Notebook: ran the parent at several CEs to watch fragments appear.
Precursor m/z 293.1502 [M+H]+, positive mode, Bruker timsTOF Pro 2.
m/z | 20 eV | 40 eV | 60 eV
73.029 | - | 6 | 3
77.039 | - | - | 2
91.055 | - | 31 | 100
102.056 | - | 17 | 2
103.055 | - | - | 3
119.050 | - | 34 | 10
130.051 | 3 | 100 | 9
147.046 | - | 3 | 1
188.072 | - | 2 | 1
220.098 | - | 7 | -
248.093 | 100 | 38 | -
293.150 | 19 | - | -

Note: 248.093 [C13H14NO4+] is the top peak at low CE, replaced by 91.055 [C7H7+] once the energy is high.
Formula	C15H20N2O4
Smiles	CN(C)CCN(CC(=O)O)C(=O)C1Cc2ccccc2O1
